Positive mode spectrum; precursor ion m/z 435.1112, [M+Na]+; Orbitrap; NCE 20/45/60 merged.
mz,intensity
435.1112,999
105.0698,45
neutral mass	412.1223
candidate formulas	C15H15F3N8O3 (+0.1 ppm), C17H27ClF2N2OS2 (-0.4 ppm), C25H17FN2O3 (-0.8 ppm), C16H19F2N6O3P (-1.1 ppm); 105 CHNOPSFCl formulas within 5 ppm
formula	C25H17FN2O3
fragments	105.0698 C8H9+
rdbe	18
groups	benzene ring, pyrimidine, aryl fluoride
smiles	O=c1c2ccccc2oc2nc(-c3ccccc3F)n(CCc3ccccc3)c(=O)c12
